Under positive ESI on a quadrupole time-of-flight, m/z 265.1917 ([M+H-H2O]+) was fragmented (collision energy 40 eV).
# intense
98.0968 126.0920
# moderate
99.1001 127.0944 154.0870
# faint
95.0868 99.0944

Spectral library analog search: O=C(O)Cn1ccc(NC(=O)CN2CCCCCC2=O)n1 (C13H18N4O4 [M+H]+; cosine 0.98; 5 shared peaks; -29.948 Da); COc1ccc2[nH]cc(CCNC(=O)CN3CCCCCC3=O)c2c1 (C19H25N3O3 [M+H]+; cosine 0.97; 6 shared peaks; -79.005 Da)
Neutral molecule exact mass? 282.1943
Formula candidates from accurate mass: C8H26N8OS (-0.1 ppm), C15H26N2O3 (+2.3 ppm), C9H27N6O2P (+5.9 ppm), C8H23FN8O2 (+7.8 ppm), C15H29ClF2 (+8.5 ppm); 10 CHNOPSFCl formulas within 10 ppm
Top-ranked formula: C15H26N2O3
Does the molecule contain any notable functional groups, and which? amide; lactam; alcohol
Proposed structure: O=C(CN1CCCCCC1=O)NCC1CCCCC1O
